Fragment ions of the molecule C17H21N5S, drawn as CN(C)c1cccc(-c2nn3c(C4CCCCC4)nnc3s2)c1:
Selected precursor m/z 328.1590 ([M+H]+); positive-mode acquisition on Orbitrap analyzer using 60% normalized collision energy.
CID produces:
BEGIN PEAKS
- [164.0525] 9
- [146.0834] 64
- [145.0756] 100
- [120.0804] 8 C8H10N+
- [118.0650] 2 C8H8N+
- [108.0803] 24 C7H10N+
- [105.0568] 7 C7H7N+
- [103.0538] 2 C8H7+
- [95.0487] 5
- [93.0694] 3
- [91.0538] 8 C7H7+
- [79.0538] 8 C6H7+
- [42.0336] 9 C2H4N+
END PEAKS
